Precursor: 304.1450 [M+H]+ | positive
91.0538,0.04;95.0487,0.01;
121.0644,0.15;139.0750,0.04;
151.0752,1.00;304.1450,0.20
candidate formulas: C16H18FN3O2 (-1.9 ppm), C18H22ClNO (-4.2 ppm), C11H21F4N3S (-5.0 ppm); 15 CHNOPSFCl formulas within 5 ppm
formula: C16H18FN3O2
fragments: 151.0752 C9H11O2+, 121.0644 C8H9O+, 91.0538 C7H7+
name: 6-Cyclopropyl-N-[(2,4-dimethoxyphenyl)methyl]-5-fluoropyrimidin-4-amine
smiles: COc1ccc(CNc2ncnc(C3CC3)c2F)c(OC)c1
instrument: Orbitrap ID-X
collision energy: stepped or merged NCE 20/30/60
